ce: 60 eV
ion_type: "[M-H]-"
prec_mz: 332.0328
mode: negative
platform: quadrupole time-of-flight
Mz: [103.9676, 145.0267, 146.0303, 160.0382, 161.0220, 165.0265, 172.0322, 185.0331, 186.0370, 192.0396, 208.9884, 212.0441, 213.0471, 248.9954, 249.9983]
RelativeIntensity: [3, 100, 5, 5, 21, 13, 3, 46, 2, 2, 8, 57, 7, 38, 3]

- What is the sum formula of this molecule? C12H10F3N3O3S
- Report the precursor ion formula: C12H9F3N3O3S-
- Assigned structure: COc1cnc(NS(=O)(=O)c2ccc(C(F)(F)F)cc2)nc1
